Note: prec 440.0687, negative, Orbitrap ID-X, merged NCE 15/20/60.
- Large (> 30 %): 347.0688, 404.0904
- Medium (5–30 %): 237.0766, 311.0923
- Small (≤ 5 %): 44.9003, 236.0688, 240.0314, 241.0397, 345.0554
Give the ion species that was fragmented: [M+Cl]-
Monoisotopic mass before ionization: 405.0993
Give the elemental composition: C21H16ClN5O2
Can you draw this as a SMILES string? c1(Cl)ccc(Nc2nc3ccc(C(=O)c4ccnc(C(=O)NC)c4)cc3[nH]2)cc1
Any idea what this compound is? 4-{2-[(4-CHLOROPHENYL)AMINO]-1H-1,3-BENZODIAZOLE-5-CARBONYL}-N-METHYLPYRIDINE-2-CARBOXAMIDE
